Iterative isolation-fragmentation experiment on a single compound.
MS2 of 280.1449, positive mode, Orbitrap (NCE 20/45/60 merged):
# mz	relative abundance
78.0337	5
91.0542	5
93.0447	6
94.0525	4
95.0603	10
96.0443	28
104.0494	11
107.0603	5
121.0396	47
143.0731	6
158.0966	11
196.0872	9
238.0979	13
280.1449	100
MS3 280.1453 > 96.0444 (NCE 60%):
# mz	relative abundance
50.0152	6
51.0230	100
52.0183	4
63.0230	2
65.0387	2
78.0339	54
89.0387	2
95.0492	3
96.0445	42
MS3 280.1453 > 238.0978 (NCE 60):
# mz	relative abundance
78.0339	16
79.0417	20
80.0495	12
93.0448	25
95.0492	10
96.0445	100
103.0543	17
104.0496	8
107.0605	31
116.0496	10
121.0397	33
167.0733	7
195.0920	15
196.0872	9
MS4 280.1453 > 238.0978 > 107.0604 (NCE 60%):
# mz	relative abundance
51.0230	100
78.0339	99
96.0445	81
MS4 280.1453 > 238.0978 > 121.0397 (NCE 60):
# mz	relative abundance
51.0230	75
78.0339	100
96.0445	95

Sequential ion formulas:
C17H18N3O+ -(C3H6)-> C14H12N3O+ -(C8H5NO)-> C6H7N2+
C17H18N3O+ -(C3H6)-> C14H12N3O+ -(C8H7N)-> C6H5N2O+
adduct: [M+H]+
formula: C17H17N3O
smiles: CCCc1c(-c2ccccc2)[nH]n(-c2ccccn2)c1=O
